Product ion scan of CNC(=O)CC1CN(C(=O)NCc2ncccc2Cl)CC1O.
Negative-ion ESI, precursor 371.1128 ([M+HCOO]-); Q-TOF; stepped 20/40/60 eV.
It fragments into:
325.107 (999) = C14H18ClN4O3-;
157.098 (707) = C7H13N2O2-;
139.087 (134) = C7H11N2O-;
155.084 (56) = C7H11N2O2-;
167.003 (41) = C7H4ClN2O-;
166.997 (25)
CCS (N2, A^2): 189.1
